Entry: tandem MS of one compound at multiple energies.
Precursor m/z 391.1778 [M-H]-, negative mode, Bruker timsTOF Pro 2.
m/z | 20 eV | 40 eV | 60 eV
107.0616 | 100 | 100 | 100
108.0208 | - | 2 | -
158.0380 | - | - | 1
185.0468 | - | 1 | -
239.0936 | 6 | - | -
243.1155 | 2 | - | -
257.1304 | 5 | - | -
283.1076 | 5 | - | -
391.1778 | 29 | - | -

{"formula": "C22H24N4O3", "smiles": "CCCOc1ccc(Oc2ncccc2CNC(=O)Nc2ccncc2C)cc1", "name": "1-(3-methylpyridin-4-yl)-3-{[2-(4-propoxyphenoxy)pyridin-3-yl]methyl}urea"}
